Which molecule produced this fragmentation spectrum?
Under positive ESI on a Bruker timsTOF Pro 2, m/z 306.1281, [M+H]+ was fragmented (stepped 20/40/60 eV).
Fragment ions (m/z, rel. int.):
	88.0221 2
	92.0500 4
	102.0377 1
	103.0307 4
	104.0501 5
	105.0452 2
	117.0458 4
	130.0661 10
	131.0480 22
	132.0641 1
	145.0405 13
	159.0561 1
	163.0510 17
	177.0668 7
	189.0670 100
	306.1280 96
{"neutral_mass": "305.1198", "formula": "C15H19N3O2S", "smiles": "c1(CN2CCSC(C)C2)cn2cccc(C(=O)OC)c2n1"}
